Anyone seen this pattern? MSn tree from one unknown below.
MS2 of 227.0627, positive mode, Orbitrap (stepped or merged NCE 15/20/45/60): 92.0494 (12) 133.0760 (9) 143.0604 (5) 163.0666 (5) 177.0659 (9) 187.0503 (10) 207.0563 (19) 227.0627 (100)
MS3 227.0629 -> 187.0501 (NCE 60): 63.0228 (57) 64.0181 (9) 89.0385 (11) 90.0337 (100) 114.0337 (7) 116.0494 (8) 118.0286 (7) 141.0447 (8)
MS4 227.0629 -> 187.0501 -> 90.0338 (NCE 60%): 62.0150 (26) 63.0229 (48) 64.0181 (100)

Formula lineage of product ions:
C10H9F2N2O2+ -(F2H2)-> C10H7N2O2+
adduct: [M+H]+
formula: C10H8F2N2O2
smiles: Cn1c(C(F)F)nc2cc(C(=O)O)ccc21
